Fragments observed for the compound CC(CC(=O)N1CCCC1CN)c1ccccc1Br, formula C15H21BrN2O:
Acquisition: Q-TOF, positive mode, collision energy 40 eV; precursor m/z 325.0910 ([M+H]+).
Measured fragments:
mz_array = [84.081, 101.108, 103.055, 104.063, 126.092, 168.966, 182.981, 242.018, 308.066, 325.093]
intensity_array = [58, 3, 3, 21, 3, 17, 100, 2, 14, 4]
